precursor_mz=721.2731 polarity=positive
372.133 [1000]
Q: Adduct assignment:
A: [2M+Na]+
Q: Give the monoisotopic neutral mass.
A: 349.1426
Q: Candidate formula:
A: C20H19N3O3
Q: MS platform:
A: Bruker timsTOF Pro 2
Q: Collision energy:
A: 20/40/60 eV combined
Q: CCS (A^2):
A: 263.1
